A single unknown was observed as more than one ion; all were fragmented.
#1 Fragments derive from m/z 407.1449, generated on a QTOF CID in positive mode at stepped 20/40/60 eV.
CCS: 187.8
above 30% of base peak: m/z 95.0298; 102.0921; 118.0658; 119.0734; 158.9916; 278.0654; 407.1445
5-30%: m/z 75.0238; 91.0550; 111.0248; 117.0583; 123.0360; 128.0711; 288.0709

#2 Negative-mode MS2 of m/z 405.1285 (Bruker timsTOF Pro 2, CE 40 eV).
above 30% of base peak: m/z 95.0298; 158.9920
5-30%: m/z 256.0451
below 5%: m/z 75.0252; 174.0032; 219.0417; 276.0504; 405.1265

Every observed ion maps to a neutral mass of 406.1376 from 407.1449 as [M+H]+, 406.1358 from 405.1285 as [M-H]-.
formula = C20H23FN2O4S
fragments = from the [M+H]+ precursor, 278.0654 C14H13FNO2S+; 158.9916 C6H4FO2S+; 119.0734 C8H9N+; 102.0921 C5H12NO+; 95.0298 C6H4F+
smiles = CC1CN(C(=O)C(Cc2ccccc2)NS(=O)(=O)c2ccccc2F)CCO1
name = 2-fluoro-N-[1-(2-methylmorpholin-4-yl)-1-oxo-3-phenylpropan-2-yl]benzene-1-sulfonamide
